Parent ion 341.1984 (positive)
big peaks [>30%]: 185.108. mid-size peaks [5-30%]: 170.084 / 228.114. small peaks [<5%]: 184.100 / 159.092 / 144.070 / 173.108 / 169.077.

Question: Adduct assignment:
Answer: [M+H]+
Question: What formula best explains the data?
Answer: C19H24N4O2
Question: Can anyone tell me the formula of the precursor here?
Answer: C19H25N4O2+
Question: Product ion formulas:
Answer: 228.114 C13H14N3O+; 185.108 C12H13N2+; 184.100 C12H12N2+; 170.084 C11H10N2+
Question: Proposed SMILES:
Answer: CN(C)C(=O)C1(C(=O)NCc2ccc3c(c2)nc(C2CC2)n3C)CC1
Question: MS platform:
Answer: Bruker timsTOF Pro 2
Question: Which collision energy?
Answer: 40 eV
